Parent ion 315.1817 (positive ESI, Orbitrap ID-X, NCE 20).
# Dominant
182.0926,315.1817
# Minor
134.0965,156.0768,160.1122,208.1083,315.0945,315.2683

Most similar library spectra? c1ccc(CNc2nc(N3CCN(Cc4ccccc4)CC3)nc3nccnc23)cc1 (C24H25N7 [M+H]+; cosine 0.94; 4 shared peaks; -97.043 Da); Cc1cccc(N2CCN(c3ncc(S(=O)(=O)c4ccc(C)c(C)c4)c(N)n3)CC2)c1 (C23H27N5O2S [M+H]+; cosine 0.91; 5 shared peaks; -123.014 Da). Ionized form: [M+H]+. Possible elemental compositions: C8H24FN8O2P (+0.1 ppm), C17H22N4O2 (+0.5 ppm), C11H28Cl2N6 (-2.6 ppm), C12H23ClN8 (+3.2 ppm), C16H26O6 (+4.7 ppm); 15 CHNOPSFCl formulas within 5 ppm. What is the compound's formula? C17H22N4O2. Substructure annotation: methoxy; aniline nitrogen; benzene ring; piperazine; pyrimidine. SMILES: COc1cc(OC)nc(N2CCN(c3cccc(C)c3)CC2)n1.
